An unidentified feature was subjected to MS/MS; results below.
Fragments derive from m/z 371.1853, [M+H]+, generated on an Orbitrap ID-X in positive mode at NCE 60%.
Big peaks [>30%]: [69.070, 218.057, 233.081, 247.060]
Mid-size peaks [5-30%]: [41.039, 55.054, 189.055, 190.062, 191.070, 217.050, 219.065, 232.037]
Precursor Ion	C22H27O5+
Diagnostic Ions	69.070 = prenyl cation
Formula	C22H26O5
Smiles	O=C1C(C)=C(OC)C(=O)c2cc(O)c3c(c21)OC(C)C3(C)CCC=C(C)C
Name	Furaquinocin C
